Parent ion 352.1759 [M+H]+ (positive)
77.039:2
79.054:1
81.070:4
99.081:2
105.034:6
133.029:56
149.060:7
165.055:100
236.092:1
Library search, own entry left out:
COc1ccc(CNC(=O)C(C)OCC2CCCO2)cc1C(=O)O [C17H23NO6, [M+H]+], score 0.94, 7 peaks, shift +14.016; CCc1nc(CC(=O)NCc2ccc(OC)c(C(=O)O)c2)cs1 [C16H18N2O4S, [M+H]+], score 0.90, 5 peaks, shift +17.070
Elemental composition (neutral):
C18H25NO6
Peak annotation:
165.055 C9H9O3+; 149.060 C9H9O2+; 133.029 C8H5O2+; 105.034 C7H5O+; 81.070 C6H9+
Can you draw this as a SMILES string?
O(CC1CCCCO1)C(C)C(=O)NCc1ccc(OC)c(C(=O)O)c1
Proposed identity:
2-methoxy-5-({2-[(oxan-2-yl)methoxy]propanamido}methyl)benzoic acid
Instrument:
Bruker timsTOF Pro 2
Energy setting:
40 eV
Collision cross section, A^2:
183.8
